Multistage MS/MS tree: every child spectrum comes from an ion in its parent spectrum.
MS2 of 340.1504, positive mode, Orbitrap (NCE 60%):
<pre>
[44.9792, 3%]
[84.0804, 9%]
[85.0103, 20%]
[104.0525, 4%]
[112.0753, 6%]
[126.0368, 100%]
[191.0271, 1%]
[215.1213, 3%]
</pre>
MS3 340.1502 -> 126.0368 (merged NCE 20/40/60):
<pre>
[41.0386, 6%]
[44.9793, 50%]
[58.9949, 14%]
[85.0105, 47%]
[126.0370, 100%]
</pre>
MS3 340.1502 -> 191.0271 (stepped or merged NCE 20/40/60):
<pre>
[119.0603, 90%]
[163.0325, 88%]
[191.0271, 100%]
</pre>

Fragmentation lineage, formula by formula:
C16H26N3OS2+ -(C10H18N2OS)-> C6H8NS+
C16H26N3OS2+ -(C7H19NS)-> C9H7N2OS+
1. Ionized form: [M+H]+
2. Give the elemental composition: C16H25N3OS2
3. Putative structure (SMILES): Cc1nc(C)c(CN2CCCC(C(=O)N3CCSCC3)C2)s1
